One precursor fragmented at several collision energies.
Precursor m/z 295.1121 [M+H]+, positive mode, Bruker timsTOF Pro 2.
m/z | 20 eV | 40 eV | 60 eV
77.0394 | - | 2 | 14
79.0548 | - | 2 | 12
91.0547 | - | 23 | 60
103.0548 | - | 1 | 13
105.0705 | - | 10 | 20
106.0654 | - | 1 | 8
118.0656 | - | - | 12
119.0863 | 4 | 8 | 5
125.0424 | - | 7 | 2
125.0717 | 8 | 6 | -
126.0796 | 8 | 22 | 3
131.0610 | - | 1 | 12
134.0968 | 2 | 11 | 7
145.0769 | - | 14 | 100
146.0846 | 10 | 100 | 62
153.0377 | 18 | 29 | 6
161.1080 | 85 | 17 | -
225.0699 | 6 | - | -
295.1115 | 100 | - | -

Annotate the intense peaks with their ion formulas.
153.0377 C8H9OS+, 126.0796 C6H10N2O+, 105.0705 C8H9+, 103.0548 C8H7+, 91.0547 C7H7+, 77.0394 C6H5+
Predicted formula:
C14H18N2O3S
Q: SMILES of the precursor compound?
CCCc1nc(CS(=O)(=O)c2ccc(C)c(C)c2)no1
